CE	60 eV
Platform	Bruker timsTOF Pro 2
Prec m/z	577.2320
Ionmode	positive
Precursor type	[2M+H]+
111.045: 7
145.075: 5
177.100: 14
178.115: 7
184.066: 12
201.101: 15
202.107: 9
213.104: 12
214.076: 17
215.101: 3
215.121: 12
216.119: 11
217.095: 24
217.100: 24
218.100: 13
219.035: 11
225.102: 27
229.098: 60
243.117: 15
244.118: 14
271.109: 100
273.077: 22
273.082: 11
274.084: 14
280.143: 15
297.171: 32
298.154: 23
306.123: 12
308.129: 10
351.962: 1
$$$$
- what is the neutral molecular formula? C15H16N2O4
- Output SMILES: N1(c2cccc(NC(=O)C3CC3C(=O)O)c2)CCCC1=O
